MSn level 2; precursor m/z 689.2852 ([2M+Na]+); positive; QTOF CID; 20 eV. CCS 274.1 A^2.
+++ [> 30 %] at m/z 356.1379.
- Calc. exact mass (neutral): 333.1477
- Which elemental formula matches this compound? C20H19N3O2
- Annotate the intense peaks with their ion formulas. 356.1379 C20H19N3NaO2+
